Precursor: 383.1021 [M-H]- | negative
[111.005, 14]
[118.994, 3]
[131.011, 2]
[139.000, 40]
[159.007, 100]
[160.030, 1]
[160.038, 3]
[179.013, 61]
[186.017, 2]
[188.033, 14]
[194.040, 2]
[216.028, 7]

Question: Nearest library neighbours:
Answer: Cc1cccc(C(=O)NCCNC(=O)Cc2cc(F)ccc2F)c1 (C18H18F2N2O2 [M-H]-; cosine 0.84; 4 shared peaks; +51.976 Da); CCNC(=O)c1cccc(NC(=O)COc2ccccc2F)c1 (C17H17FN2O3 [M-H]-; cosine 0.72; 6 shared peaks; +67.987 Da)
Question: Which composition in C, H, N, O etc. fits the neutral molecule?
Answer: C18H16F4N2O3
Question: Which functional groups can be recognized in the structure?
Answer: amide; benzene ring; trifluoromethyl; aryl fluoride
Question: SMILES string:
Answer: CCNC(=O)c1cccc(NC(=O)COc2ccc(C(F)(F)F)cc2F)c1
Question: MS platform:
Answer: Bruker timsTOF Pro 2
Question: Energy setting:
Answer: 60 eV
Question: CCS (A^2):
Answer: 198.1
